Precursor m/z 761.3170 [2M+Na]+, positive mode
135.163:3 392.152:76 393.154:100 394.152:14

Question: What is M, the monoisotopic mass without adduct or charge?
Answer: 369.1623
Question: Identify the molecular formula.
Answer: C19H23N5OS
Question: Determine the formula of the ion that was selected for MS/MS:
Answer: C38H46N10NaO2S2+
Question: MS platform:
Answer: Bruker timsTOF Pro 2
Question: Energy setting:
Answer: 60 eV
Question: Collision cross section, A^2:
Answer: 272.8
